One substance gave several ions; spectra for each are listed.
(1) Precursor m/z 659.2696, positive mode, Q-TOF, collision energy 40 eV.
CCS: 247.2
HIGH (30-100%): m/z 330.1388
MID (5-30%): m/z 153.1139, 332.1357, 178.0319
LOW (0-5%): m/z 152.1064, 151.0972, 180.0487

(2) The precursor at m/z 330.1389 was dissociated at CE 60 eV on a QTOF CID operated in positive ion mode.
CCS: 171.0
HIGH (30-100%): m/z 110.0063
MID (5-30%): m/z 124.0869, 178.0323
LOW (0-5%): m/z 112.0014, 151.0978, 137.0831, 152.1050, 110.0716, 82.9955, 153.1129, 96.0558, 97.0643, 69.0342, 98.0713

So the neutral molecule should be 329.1312 from 659.2696 as [2M+H]+, 329.1316 from 330.1389 as [M+H]+.
Which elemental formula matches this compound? C16H19N5OS
Annotated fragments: from the [M+H]+ precursor, 178.0323 C9H8NOS+, 151.0978 C7H11N4+, 137.0831 C6H9N4+, 124.0869 C6H10N3+
Connectivity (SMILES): CCc1nnc2n1CCN(Cc1nc(-c3ccsc3)oc1C)C2
Chemical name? 4-({3-ethyl-5H,6H,7H,8H-[1,2,4]triazolo[4,3-a]pyrazin-7-yl}methyl)-5-methyl-2-(thiophen-3-yl)-1,3-oxazole
